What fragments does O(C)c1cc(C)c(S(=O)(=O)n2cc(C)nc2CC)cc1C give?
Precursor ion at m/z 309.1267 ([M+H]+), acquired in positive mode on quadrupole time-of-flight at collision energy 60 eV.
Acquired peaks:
- abundant [30-100%]: 91.0545	77.0388	79.0544
- less abundant [5-30%]: 103.0545	120.0574	105.0699	135.0807	119.0491
- low abundance [0-5%]: 123.0806	65.0388	108.0570	109.0766	102.0463	151.0756
